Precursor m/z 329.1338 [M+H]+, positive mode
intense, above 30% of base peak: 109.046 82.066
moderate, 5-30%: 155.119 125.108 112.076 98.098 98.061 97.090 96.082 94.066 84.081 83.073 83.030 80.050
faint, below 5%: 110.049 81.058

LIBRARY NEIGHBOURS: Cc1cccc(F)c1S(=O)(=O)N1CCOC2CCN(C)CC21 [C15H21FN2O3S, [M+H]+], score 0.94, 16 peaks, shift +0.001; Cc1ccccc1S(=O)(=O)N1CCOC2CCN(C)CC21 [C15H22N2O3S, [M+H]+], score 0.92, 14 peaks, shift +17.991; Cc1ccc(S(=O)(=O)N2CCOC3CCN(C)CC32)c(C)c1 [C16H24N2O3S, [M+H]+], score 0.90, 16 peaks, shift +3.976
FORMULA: C15H21FN2O3S
DIAGNOSTIC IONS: 109.046 = fluorobenzyl; 84.081 = tetrahydropyridinium (piperidine type)
GROUPS: tertiary amine, sulfonamide, benzene ring, piperidine, morpholine, aryl fluoride
SMILES: Cc1ccc(F)cc1S(=O)(=O)N1CCOC2CCN(C)CC21
INSTRUMENT: Bruker timsTOF Pro 2
COLLISION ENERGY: 60 eV
CCS: 173.9
